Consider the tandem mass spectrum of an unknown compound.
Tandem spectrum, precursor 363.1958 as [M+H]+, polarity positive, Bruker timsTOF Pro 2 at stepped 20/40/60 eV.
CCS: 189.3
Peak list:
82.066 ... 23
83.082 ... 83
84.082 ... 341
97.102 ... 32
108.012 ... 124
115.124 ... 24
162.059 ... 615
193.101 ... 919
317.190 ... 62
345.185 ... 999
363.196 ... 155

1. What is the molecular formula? C16H30N2O5S
2. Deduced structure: CC(C)CC(C)(CC(=O)O)C(=O)N(C)C1CCN(S(C)(=O)=O)CC1
3. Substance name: 3-[(1-methanesulfonylpiperidin-4-yl)(methyl)carbamoyl]-3,5-dimethylhexanoic acid
